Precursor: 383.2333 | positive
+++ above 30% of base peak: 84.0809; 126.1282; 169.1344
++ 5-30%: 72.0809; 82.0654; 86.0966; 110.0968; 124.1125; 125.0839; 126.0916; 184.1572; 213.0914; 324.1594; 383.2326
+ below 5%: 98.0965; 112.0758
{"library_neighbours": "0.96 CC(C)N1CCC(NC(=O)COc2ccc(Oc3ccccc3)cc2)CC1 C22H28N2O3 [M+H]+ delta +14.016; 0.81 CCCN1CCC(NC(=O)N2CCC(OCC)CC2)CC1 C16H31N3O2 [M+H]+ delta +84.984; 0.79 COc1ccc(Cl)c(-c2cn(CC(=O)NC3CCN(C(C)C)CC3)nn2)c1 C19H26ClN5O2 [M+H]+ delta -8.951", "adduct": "[M+H]+", "neutral_mass": "382.2256", "formula": "C23H30N2O3", "fragments": "213.0914 C14H13O2+, 169.1344 C9H17N2O+, 126.1282 C8H16N+, 84.0809 C5H10N+, 82.0654 C5H8N+", "groups": "amide; tertiary amine; benzene ring; piperidine", "smiles": "Cc1ccc(Oc2ccc(OCC(=O)NC3CCN(C(C)C)CC3)cc2)cc1", "name": "2-[4-(4-methylphenoxy)phenoxy]-N-[1-(propan-2-yl)piperidin-4-yl]acetamide", "instrument": "Bruker timsTOF Pro 2", "collision_energy": "40 eV", "ccs": "207.7"}
